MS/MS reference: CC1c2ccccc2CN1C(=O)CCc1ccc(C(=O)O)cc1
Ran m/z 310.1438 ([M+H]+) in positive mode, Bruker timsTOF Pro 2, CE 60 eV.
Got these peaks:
mz=160.076, h=2, label=C10H10NO+
mz=135.045, h=3, label=C8H7O2+
mz=132.081, h=4, label=C9H10N+
mz=131.050, h=3, label=C9H7O+
mz=118.067, h=11, label=C8H8N+
mz=117.069, h=37, label=C9H9+
mz=115.054, h=100, label=C9H7+
mz=107.050, h=8, label=C7H7O+
mz=105.070, h=4, label=C8H9+
mz=103.055, h=8, label=C8H7+
mz=91.055, h=54, label=C7H7+
mz=79.055, h=3, label=C6H7+
mz=77.039, h=8, label=C6H5+
Collision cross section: 176.3
